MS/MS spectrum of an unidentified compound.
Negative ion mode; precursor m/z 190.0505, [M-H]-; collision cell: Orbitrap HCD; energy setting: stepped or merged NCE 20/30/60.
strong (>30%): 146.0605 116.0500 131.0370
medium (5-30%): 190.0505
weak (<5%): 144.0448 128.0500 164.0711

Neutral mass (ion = [M-H]-): 190.0505 + 1.0073 = 191.0578 Da.
Got 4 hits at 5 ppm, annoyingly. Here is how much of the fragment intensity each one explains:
C8H11F2NS -1.3 ppm, 0%
C5H10ClN5O +2.0 ppm, 0%
C10H9NO3 -2.4 ppm, 99%
Since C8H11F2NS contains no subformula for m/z 146.0605, and C10H9NO3 yields C9H8NO-, the latter is preferred.
Consensus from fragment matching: C10H9NO3 (-2.4 ppm error, RDBE 7).
Annotated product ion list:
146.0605 C9H8NO-, loss of carbon dioxide (CO2)
131.0370 C8H5NO-, loss of C2H3O2
116.0500 C8H6N-, loss of C2H2O3
Annotated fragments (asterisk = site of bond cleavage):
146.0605 *CN1C(=O)Cc2ccccc21
131.0370 *N1C(=O)Cc2ccccc21
Compound: c12ccccc1CC(=O)N2CC(=O)O; Formula: C10H9NO3
